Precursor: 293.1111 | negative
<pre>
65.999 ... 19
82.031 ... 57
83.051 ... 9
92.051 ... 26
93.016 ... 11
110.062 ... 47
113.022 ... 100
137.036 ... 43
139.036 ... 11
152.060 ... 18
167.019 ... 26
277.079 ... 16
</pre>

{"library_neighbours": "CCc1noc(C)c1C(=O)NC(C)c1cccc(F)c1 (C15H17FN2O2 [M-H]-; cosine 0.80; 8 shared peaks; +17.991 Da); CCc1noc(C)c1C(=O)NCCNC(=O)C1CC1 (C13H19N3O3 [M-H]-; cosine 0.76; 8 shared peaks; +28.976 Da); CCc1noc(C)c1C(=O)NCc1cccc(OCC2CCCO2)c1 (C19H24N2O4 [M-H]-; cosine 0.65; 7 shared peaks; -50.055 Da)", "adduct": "[M-H]-", "formula": "C15H16F2N2O2", "precursor_ion": "C15H15F2N2O2-", "smiles": "CCc1noc(C)c1C(=O)NC(C)c1ccc(F)c(F)c1", "instrument": "Bruker timsTOF Pro 2", "collision_energy": "40 eV", "ccs": "166.7"}
